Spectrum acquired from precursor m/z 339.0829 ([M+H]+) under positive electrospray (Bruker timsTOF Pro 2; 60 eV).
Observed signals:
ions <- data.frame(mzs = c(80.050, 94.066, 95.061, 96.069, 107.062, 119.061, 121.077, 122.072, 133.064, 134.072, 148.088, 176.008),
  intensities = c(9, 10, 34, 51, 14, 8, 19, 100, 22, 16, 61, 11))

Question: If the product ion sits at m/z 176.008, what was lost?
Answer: C8H9N3O
Question: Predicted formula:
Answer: C15H13ClF2N4O
Question: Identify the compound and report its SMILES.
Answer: Cc1c(-c2cc(CNc3c(F)cc(Cl)cc3F)on2)cnn1C
